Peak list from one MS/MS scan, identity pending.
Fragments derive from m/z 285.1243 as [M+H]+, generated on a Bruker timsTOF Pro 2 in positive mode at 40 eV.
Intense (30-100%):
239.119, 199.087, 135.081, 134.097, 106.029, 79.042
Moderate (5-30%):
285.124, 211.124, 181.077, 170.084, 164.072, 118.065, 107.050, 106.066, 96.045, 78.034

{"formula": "C16H16N2O3", "smiles": "CC(C)(C(=O)O)c1ccc(NC(=O)c2ccncc2)cc1", "name": "2-methyl-2-[4-(pyridine-4-amido)phenyl]propanoic acid"}
